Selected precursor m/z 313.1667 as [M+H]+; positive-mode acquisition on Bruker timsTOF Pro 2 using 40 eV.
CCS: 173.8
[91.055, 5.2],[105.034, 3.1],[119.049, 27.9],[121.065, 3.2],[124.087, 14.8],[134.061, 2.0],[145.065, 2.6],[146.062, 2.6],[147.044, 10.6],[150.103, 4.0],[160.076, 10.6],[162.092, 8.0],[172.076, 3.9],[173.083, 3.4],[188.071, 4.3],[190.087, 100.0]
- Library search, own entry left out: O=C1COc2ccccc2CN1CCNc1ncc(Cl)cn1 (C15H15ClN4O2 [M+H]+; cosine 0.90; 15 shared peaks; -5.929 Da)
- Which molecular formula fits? C17H20N4O2
- Identify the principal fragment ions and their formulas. 190.087 C11H12NO2+, 124.087 C6H10N3+, 119.049 C8H7O+
- Tentative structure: Cc1cc(NCCN2Cc3ccccc3OCC2=O)nc(C)n1
